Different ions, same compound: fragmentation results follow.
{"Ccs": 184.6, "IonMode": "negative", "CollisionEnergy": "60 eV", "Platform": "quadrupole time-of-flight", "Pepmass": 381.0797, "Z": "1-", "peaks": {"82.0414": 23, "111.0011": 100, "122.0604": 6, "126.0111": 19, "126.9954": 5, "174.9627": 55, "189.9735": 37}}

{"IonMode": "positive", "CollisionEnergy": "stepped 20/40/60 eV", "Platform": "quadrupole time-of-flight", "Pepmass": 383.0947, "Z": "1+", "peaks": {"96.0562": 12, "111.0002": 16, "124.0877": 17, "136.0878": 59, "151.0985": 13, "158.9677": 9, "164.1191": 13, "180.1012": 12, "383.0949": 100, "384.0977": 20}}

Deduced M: 382.0870 from 381.0797 as [M-H]-; 382.0874 from 383.0947 as [M+H]+.
Formula:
C16H19ClN4O3S
Which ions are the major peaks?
from the [M-H]- precursor, 189.9735 C6H5ClNO2S-; 174.9627 C6H4ClO2S-; 111.0011 C6H4Cl-; 82.0414 C3H4N3-
SMILES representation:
CCn1nccc1N1CCCC(NS(=O)(=O)c2ccc(Cl)cc2)C1=O
Proposed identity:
4-chloro-N-[1-(1-ethyl-1H-pyrazol-5-yl)-2-oxopiperidin-3-yl]benzene-1-sulfonamide
